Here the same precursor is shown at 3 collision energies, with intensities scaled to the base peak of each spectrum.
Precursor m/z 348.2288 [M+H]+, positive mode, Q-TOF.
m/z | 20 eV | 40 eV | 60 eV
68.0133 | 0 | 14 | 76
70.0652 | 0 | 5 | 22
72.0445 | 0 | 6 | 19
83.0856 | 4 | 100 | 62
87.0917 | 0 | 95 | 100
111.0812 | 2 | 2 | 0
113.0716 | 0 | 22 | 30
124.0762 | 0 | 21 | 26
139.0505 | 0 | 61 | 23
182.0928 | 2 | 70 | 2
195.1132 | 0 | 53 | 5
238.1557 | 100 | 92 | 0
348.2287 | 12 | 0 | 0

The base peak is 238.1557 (C12H20N3O2+) when the collision energy is low and 87.0917 (C4H11N2+) when it is high.
- MS2 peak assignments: 238.1557 C12H20N3O2+, 195.1132 C10H15N2O2+, 182.0928 C8H12N3O2+, 139.0505 C6H7N2O2+, 124.0762 C7H10NO+, 113.0716 C5H9N2O+, 87.0917 C4H11N2+, 83.0856 C6H11+
- Identify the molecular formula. C19H29N3O3
- Which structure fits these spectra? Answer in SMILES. CCC(C)c1cc(C(=O)N2CCN(C(=O)CC3CCCC3)CC2)on1
